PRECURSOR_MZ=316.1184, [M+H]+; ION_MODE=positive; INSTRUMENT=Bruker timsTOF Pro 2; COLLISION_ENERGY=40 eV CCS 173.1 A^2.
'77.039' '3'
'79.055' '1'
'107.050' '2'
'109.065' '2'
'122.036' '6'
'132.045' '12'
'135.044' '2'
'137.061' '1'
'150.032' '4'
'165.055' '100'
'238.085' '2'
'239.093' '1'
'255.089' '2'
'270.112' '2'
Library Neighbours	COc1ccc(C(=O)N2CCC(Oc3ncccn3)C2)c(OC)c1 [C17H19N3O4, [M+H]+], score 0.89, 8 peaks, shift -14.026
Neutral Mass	315.1107
Formula	C17H17NO5
Precursor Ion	C17H18NO5+
Diagnostic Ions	135.044 = methylenedioxybenzyl or methoxybenzoyl; 77.039 = phenyl
Groups	carboxylic acid, amide, methoxy, benzene ring
Smiles	COc1ccc(C(=O)Nc2cccc(CC(=O)O)c2)c(OC)c1
Name	2-[3-(2,4-dimethoxybenzamido)phenyl]acetic acid
